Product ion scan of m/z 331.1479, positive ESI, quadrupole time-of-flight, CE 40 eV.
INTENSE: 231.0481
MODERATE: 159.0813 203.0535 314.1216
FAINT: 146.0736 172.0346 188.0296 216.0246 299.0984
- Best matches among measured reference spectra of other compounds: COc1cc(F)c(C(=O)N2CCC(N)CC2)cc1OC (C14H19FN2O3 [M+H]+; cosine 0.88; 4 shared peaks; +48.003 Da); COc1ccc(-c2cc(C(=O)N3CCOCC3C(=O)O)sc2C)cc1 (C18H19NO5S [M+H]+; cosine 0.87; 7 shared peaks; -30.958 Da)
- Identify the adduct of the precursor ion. [M+H]+
- MONOISOTOPIC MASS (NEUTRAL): 330.1402
- Chemical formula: C18H22N2O2S
- Major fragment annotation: 314.1216 C18H20NO2S+, 299.0984 C17H17NO2S+, 231.0481 C13H11O2S+, 203.0535 C12H11OS+, 188.0296 C11H8OS+
- Output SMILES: COc1ccc(-c2cc(C(=O)N3CCCC3CN)sc2C)cc1
